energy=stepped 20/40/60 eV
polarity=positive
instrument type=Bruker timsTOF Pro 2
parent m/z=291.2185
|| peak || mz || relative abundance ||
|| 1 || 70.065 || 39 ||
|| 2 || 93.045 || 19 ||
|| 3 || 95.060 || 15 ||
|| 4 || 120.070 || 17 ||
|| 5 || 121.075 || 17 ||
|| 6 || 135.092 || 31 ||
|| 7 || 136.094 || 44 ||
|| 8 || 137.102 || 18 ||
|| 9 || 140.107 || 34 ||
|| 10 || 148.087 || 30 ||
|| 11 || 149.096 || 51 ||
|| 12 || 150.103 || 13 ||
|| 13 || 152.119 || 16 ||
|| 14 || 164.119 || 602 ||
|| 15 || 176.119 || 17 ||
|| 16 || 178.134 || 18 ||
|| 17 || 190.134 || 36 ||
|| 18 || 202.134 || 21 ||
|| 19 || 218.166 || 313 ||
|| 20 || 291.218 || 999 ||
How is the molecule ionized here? [M+H]+. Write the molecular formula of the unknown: C16H26N4O. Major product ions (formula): 218.166 C13H20N3+; 164.119 C9H14N3+; 70.065 C4H8N+. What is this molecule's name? N-methyl-N-{1-[6-methyl-2-(propan-2-yl)pyrimidin-4-yl]piperidin-4-yl}acetamide. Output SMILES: CC(=O)N(C)C1CCN(c2cc(C)nc(C(C)C)n2)CC1.
